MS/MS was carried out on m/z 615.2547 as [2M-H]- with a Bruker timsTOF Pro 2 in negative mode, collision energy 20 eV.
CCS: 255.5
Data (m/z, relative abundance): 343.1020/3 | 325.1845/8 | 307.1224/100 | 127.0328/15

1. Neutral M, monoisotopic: 308.1307
2. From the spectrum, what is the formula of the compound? C14H20N4O2S
3. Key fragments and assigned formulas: 127.0328 C5H7N2S-
4. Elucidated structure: Cc1nc(NC(=O)NCC2CC(=O)N(C3CC3)C2)sc1C
